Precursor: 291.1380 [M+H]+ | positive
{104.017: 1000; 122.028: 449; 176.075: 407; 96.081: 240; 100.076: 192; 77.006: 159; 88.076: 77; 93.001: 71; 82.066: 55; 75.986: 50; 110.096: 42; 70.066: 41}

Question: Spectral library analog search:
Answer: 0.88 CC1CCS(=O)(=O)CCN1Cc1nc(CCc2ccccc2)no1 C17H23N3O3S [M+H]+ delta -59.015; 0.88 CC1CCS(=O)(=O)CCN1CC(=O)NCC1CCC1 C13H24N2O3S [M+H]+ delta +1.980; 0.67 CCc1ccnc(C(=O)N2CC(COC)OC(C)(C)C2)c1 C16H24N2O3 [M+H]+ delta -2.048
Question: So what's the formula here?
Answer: C12H22N2O4S
Question: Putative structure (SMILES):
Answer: CC1CCS(=O)(=O)CCN1CC(=O)N1CCOCC1
Question: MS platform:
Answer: Bruker timsTOF Pro 2
Question: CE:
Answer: 60 eV
Question: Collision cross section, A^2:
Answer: 168.1
